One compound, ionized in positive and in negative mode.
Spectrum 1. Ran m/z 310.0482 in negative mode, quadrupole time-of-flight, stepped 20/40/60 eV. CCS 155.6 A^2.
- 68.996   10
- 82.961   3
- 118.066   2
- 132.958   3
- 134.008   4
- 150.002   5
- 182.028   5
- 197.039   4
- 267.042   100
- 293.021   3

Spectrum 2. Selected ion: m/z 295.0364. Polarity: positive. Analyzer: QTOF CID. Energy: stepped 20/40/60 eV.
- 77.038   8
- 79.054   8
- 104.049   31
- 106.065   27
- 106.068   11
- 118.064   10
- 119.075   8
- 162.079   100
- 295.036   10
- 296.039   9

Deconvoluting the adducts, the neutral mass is 311.0555 from 310.0482 as [M-H]-; 311.0557 from 295.0364 as [M+H-NH3]+.
Best-fit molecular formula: C10H12F3N3O3S
Product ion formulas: from the [M+H-NH3]+ precursor, 162.079 C9H10N2O+, 106.065 C7H8N+, 104.049 C7H6N+, 79.054 C6H7+, 77.038 C6H5+
SMILES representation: O=S(=O)(c1ccccc1NCCNC(N)=O)C(F)(F)F
